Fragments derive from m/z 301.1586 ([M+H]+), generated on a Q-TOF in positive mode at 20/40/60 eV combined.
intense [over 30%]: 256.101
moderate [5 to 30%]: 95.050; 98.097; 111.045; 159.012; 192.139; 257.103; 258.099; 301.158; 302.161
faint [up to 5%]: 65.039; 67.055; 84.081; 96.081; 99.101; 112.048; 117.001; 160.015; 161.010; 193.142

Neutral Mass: 300.1508
Precursor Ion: C14H25N2O3S+
Neutral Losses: C2H7N (dimethylamine or ethylamine) to 256.101
Diagnostic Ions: 84.081 = tetrahydropyridinium (piperidine type)
Formula: C14H24N2O3S
Groups: secondary amine, sulfonamide, piperidine, furan
Smiles: CCNCC1CCN(S(=O)(=O)c2cc(C)oc2C)CC1
Name: ({1-[(2,5-dimethylfuran-3-yl)sulfonyl]piperidin-4-yl}methyl)(ethyl)amine
